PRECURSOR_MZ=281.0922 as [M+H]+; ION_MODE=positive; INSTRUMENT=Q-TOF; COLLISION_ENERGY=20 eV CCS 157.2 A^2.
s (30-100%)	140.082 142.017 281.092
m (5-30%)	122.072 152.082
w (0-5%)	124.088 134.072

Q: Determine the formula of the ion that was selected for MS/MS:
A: C11H14ClN6O+
Q: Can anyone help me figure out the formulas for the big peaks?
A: 152.082 C7H10N3O+; 142.017 C5H5ClN3+; 140.082 C6H10N3O+
Q: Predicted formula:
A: C11H13ClN6O
Q: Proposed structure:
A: Clc1cnc(NCC2CCOC2c2ncn[nH]2)nc1
